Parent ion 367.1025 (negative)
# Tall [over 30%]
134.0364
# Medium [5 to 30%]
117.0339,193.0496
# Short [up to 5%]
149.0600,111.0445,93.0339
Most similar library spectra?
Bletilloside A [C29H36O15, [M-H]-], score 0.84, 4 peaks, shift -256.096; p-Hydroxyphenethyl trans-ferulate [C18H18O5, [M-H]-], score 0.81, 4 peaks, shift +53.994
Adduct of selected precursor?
[M-H]-
Enter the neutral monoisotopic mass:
368.1107
Which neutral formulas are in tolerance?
C18H19ClF2N2O2 (-1.5 ppm), C17H20O9 (-2.6 ppm), C13H25ClN4O2S2 (-2.6 ppm); 67 CHNOPSFCl formulas within 5 ppm
Identify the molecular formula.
C17H20O9
Likely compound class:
Organooxygen compounds / Alcohols and polyols
Q: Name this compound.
3-Feruloylquinic acid
Annotated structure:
COc1cc(C=CC(=O)OC2CC(O)(C(=O)O)CC(O)C2O)ccc1O
Reported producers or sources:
Coffea canephora, Artemisia annua and 20 more
MS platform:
Orbitrap ID-X
Which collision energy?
60% (normalized)
